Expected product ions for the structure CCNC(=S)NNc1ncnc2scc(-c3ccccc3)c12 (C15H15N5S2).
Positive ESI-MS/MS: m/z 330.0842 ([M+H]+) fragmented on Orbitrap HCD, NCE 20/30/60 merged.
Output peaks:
ms2 <- data.frame(Mz = c(211.032, 225.036, 226.043, 227.027, 227.051, 228.059, 243.070, 285.027, 313.058, 330.084),
  I = c(0.027, 0.131, 1.000, 0.081, 0.155, 0.055, 0.264, 0.685, 0.037, 0.126),
  ann = c("C12H7N2S+", "C12H7N3S+", "C12H8N3S+", NA, "C12H9N3S+", "C12H10N3S+", "C12H11N4S+", "C13H9N4S2+", "C15H13N4S2+", "C15H16N5S2+"))
